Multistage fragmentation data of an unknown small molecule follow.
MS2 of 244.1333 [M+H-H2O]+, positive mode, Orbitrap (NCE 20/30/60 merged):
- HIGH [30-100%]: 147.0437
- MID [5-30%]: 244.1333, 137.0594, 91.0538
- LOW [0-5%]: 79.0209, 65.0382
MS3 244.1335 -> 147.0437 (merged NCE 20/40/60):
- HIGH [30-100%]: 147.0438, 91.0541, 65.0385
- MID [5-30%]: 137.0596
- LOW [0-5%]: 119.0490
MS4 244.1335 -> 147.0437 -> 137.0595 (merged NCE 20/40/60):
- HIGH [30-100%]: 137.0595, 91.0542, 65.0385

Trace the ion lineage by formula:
C15H18NO2+ -(C6H11N)-> C9H7O2+
formula	C15H19NO3
smiles	CC1(O)CCCN(C(=O)c2ccc3c(c2)CCO3)C1
